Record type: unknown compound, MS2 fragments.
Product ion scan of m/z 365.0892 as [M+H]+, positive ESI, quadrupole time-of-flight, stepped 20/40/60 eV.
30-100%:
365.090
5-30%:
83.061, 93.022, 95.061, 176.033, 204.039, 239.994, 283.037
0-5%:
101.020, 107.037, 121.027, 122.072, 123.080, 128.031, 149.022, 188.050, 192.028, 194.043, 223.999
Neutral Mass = 364.0817
Precursor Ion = C13H16F3N4O3S+
Fragments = 283.037 C9H10F3N2O3S+, 239.994 C7H5F3NO3S+, 176.033 C7H5F3NO+
Formula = C13H15F3N4O3S
Rdbe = 7
Groups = sulfonamide, pyridine, pyrazole, trifluoromethyl
Smiles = c1(S(=O)(=O)NCCn2cc(C)cn2)ccc(OCC(F)(F)F)nc1
